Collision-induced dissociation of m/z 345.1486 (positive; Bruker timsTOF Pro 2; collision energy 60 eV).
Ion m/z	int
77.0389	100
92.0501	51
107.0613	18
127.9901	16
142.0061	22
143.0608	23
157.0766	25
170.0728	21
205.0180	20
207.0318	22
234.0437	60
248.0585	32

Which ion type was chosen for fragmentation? [M+H]+. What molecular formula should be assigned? C18H21ClN4O. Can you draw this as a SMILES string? O=c1c(Cl)c(N2CCN(CC3CC3)CC2)cnn1-c1ccccc1.
